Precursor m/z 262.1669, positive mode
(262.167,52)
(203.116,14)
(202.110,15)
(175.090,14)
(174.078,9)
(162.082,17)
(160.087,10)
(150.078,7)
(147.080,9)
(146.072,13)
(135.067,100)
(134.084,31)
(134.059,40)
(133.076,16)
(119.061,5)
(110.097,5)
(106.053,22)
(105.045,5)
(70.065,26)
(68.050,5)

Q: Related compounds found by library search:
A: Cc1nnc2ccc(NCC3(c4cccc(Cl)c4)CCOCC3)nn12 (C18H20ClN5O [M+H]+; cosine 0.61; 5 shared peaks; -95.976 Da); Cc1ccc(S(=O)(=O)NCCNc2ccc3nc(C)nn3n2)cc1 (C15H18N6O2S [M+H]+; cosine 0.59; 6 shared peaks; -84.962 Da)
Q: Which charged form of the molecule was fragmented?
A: [M+H]+
Q: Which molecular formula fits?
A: C13H19N5O
Q: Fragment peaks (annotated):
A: 202.110 C10H12N5+, 174.078 C8H8N5+, 150.078 C6H8N5+, 135.067 C6H7N4+, 70.065 C4H8N+
Q: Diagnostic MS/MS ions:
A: 70.065 = pyrrolinium (proline/pyrrolidine immonium)
Q: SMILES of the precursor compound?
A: Cc1nc2ccc(N3CCCC3C(C)(C)O)nn2n1
Q: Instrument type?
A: Bruker timsTOF Pro 2
Q: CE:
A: 40 eV
Q: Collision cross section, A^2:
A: 160.2
